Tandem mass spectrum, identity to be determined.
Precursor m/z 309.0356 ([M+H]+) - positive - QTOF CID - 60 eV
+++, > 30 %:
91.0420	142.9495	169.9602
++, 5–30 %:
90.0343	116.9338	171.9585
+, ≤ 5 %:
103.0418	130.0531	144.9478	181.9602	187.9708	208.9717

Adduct [M+H]+ -> M = 309.0356 - 1.0073 = 308.0283 Da
Allowing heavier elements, C12H13BrN4O fits at +3.4 ppm (RDBE 8).
Identify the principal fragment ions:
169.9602 C6H5BrN+, loss of C6H9N3O
91.0420 C6H5N+, loss of C6H9BrN3O
90.0343 C6H4N+, loss of C6H10BrN3O
Putative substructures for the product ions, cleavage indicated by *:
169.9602 *Cc1cc(Br)ccn1
91.0420 *Cc1cc(*)ccn1
90.0343 *Cc1cc(*)ccn1
This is N-[(4-bromopyridin-2-yl)methyl]-6-ethoxypyrimidin-4-amine (C12H13BrN4O): CCOc1cc(NCc2cc(Br)ccn2)ncn1
